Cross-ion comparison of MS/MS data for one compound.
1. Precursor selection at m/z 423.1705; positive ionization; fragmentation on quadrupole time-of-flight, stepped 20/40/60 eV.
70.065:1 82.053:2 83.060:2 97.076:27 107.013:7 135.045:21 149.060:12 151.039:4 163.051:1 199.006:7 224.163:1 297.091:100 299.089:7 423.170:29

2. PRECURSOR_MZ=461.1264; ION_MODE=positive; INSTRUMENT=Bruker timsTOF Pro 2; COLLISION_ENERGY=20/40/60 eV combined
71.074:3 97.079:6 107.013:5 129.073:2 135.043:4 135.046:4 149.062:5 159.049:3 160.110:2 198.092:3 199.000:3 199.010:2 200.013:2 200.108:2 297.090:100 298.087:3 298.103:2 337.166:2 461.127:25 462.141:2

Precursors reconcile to 422.1632 from 423.1705 as [M+H]+; 422.1632 from 461.1264 as [M+K]+.
Formula	C19H26N4O5S
Fragments	from the [M+H]+ precursor, 297.091 C13H17N2O4S+, 199.006 C8H7O4S+, 135.045 C8H7O2+, 107.013 C6H3O2+, 97.076 C5H9N2+
Smiles	CC(C)(C)c1nc(CN2CCN(S(=O)(=O)c3ccc4c(c3)OCCO4)CC2)no1
